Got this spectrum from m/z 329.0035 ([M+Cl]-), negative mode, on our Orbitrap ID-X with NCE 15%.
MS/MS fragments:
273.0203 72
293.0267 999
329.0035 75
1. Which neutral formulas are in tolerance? C11H13Cl2FN2O2 (+1.0 ppm), C10H13ClFN2O3P (+1.6 ppm), C9H6N6O6 (-2.7 ppm), C10H15O6PS (+4.8 ppm); 37 CHNOPSFCl formulas within 5 ppm
2. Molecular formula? C11H13Cl2FN2O2
3. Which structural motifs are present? amide; alcohol; pyridine; aryl chloride
4. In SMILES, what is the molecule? CC(C)(O)C(F)CNC(=O)c1cnc(Cl)cc1Cl
5. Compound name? (R)-4,6-DICHLORO-N-(2-FLUORO-3-HYDROXY-3-METHYLBUTYL)NICOTINAMIDE
